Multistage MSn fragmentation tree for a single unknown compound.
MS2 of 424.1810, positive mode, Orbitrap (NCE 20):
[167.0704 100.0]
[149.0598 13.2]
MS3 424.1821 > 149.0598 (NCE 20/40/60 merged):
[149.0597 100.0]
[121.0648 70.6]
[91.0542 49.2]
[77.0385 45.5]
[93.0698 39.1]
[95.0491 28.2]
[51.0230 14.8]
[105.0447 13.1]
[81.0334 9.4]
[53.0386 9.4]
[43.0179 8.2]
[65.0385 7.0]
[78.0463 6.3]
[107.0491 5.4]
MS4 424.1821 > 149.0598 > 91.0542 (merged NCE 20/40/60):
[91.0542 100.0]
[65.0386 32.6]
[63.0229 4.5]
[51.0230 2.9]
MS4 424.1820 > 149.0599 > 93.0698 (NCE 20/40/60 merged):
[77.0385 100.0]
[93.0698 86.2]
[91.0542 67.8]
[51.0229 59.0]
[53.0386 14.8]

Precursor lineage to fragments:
C17H30NO11+ -(C8H21NO9)-> C9H9O2+ -(C2H2O2)-> C7H7+
C17H30NO11+ -(C8H21NO9)-> C9H9O2+ -(C2O2)-> C7H9+
Q: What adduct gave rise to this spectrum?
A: [M+NH4]+
Q: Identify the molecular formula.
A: C17H26O11
Q: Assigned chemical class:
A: Terpene glycosides
Q: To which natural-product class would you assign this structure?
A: Terpenoids; Monoterpenoids; Iridoids monoterpenoids
Q: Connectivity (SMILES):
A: CC(=O)OC1(C)CC(O)C2(O)C=COC(OC3OC(CO)C(O)C(O)C3O)C12
Q: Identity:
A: 8-O-Acetylharpagide
